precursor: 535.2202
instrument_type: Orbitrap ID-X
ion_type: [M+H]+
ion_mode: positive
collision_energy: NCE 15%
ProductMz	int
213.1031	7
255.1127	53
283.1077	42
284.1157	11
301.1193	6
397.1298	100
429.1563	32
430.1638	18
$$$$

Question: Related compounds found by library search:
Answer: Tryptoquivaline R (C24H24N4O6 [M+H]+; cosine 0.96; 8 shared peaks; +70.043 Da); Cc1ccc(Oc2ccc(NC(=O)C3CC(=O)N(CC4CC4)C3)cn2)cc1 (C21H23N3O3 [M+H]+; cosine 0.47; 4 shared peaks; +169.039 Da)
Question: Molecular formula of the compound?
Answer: C28H30N4O7
Question: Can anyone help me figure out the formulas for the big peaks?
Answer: 429.1563 C24H21N4O4+, 397.1298 C23H17N4O3+, 301.1193 C16H17N2O4+, 284.1157 C16H16N2O3+, 283.1077 C16H15N2O3+, 255.1127 C15H15N2O2+, 213.1031 C13H13N2O+
Question: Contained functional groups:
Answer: ester; lactam; methoxy; benzene ring; pyrimidine
Question: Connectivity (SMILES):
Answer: COC(=O)C(CC1(OC(=O)C(C)C)c2ccccc2N2C(=O)C(C)(C)N(O)C21)n1cnc2ccccc2c1=O
